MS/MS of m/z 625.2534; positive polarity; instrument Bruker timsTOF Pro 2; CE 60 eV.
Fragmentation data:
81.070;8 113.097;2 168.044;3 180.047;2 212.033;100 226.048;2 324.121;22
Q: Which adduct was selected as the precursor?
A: [2M+Na]+
Q: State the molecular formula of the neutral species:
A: C17H19NO4
Q: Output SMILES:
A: COC1CCCCC1OC(=O)c1coc(-c2ccccc2)n1
